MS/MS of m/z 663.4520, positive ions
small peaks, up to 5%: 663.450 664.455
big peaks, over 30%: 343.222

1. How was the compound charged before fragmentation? [2M+Na]+
2. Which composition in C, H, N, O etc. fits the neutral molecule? C16H28N6O
3. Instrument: Bruker timsTOF Pro 2
4. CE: 20 eV
5. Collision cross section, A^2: 268.2
